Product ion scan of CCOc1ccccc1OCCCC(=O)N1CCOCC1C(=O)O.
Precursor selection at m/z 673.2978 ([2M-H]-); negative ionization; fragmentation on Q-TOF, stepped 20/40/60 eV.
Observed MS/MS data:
strong (>30%): 137.061 [C8H9O2-] 336.145 [C17H22NO6-]
medium (5-30%): 109.030 [C6H5O2-] 130.051 [C5H8NO3-]
weak (<5%): 108.022 [C6H4O2-]
